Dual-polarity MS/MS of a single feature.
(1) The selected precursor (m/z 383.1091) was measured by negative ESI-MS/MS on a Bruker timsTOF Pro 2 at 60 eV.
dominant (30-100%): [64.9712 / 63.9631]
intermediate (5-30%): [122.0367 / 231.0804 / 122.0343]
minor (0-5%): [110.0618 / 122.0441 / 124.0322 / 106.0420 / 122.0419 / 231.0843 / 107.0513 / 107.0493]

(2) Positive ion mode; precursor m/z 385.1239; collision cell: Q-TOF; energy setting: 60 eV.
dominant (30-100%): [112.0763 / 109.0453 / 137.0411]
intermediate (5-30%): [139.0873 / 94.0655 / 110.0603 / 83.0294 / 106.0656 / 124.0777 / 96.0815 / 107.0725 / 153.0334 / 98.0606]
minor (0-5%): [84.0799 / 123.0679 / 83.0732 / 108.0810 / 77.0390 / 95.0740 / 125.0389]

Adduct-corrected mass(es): 384.1164 from 383.1091 as [M-H]-; 384.1166 from 385.1239 as [M+H]+.
Question: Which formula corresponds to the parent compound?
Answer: C17H21FN2O5S
Question: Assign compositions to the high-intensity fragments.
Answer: from the [M-H]- precursor, 231.0804 C9H15N2O3S-; 106.0420 C7H6O-; 64.9712 HO2S-; 63.9631 O2S-
Question: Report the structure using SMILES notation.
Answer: O=S(=O)(c1cc(C)cc(C(=O)O)c1F)N1CCC2(CCN(C)C2=O)CC1
